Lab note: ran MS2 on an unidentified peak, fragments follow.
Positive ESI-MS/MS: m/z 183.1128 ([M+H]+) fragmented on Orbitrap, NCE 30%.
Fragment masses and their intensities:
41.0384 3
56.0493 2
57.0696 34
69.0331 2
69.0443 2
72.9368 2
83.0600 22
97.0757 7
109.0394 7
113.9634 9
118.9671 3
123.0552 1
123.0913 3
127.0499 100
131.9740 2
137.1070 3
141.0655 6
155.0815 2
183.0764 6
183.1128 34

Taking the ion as [M+H]+, the neutral mass is 183.1128 - 1.0073 = 182.1055 Da.
For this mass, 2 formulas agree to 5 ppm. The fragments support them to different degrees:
C9H14N2O2 0.0 ppm, 92%
C4H15ClN6 +4.7 ppm, 17%
C9H14N2O2 explains m/z 123.0913 as C7H11N2+, a fragment for which C4H15ClN6 has no subformula.
C9H14N2O2 (0.0 ppm, RDBE 4) gives the best fit to the product ions.
MS2 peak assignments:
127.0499 C5H7N2O2+, loss of butene (C4H8)
123.0913 C7H11N2+, loss of C2H4O2
109.0394 C5H5N2O+, loss of C4H10O
83.0600 C4H7N2+, loss of C5H8O2
57.0696 C4H9+, loss of C5H6N2O2; butyl cation
Verdict: Cn1nc(C(C)(C)C)cc1C(=O)O (formula C9H14N2O2).
